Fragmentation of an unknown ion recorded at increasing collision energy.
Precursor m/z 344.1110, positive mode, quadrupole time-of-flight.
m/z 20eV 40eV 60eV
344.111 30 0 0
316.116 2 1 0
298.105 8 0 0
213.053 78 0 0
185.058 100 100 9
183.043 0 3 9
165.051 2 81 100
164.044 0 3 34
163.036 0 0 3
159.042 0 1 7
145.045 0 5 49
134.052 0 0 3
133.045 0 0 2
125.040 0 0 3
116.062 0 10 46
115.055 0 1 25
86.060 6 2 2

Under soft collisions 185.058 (C10H8F3+) leads; under hard collisions 165.051 (C10H7F2+) leads.
How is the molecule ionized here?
[M+H]+
What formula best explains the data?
C16H16F3NO4
2D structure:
O=C(O)C1CN(C(=O)C2(c3cccc(C(F)(F)F)c3)CC2)CCO1
